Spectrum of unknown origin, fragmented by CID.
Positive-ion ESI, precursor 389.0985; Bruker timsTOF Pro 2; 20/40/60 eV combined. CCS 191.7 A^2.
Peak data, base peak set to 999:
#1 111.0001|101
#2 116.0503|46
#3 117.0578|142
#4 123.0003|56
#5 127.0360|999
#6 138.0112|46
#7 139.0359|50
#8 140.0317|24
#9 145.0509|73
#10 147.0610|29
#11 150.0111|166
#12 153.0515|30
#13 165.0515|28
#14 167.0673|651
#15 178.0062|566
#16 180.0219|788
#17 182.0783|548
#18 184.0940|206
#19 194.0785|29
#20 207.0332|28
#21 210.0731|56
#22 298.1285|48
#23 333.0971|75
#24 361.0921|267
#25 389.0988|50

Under [M+H]+, neutral M equals 389.0985 - 1.0073 = 388.0912 Da.
Mass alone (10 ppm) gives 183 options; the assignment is C19H15ClF2N4O, error +2.5 ppm, RDBE 13.
My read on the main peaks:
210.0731 C11H10F2NO+, loss of C8H6ClN3
184.0940 C10H12F2N+, loss of C9H4ClN3O
182.0783 C10H10F2N+, loss of C9H6ClN3O
167.0673 C10H9F2+, loss of C9H7ClN4O
145.0509 C7H5N4+, loss of C12H11ClF2O
127.0360 C7H5F2+, loss of C12H11ClN4O
111.0001 C6H4Cl+, loss of C13H12F2N4O
Identity: 1-(3-chlorophenyl)-4-[3-(2,6-difluorophenyl)pyrrolidine-1-carbonyl]-1H-1,2,3-triazole, C19H15ClF2N4O, structure O=C(c1cn(-c2cccc(Cl)c2)nn1)N1CCC(c2c(F)cccc2F)C1.
